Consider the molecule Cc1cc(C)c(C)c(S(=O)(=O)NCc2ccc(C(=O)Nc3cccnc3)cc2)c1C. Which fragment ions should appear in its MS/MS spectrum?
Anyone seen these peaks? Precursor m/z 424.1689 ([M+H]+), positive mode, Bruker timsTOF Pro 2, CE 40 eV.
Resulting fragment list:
90.047 [2.8]; 91.055 [3.4]; 105.071 [9.3]; 118.042 [36.7]; 133.102 [100.0]; 134.061 [6.9]; 183.092 [11.3]; 198.079 [2.7]; 210.103 [13.0]; 211.087 [31.5]; 226.098 [4.7]; 360.207 [7.5]
